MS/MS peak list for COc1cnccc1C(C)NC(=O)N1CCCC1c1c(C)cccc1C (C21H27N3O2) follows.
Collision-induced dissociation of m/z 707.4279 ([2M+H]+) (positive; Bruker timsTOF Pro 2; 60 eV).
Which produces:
354.218:100[C21H28N3O2+] 179.082:87[C9H11N2O2+] 176.143:29[C12H18N+] 159.117:22[C12H15+] 322.193:7[C20H24N3O+] 133.065:5 174.127:4[C12H16N+]
